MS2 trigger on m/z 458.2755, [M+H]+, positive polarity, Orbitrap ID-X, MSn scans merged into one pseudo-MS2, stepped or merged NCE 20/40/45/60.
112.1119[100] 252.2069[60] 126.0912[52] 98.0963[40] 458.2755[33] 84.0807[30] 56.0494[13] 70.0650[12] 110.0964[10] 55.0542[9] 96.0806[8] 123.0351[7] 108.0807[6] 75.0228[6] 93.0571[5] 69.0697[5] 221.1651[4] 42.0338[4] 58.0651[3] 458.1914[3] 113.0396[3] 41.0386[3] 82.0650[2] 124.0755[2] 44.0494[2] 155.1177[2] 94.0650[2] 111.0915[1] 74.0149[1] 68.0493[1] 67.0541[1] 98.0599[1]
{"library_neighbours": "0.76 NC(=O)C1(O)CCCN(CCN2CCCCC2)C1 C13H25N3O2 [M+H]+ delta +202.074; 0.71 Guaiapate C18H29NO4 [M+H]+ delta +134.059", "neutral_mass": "457.2689", "formula": "C24H35N5O4", "fragments": "252.2069 C14H26N3O+; 126.0912 C7H12NO+; 112.1119 C7H14N+; 98.0963 C6H12N+; 84.0807 C5H10N+", "groups": "amide, methoxy, tertiary amine, benzene ring, piperidine, pyrrolidine", "smiles": "CCN1CCCC1CNC(=O)C1CCN(Cc2nc(-c3ccc(OC)c(OC)c3)no2)CC1"}
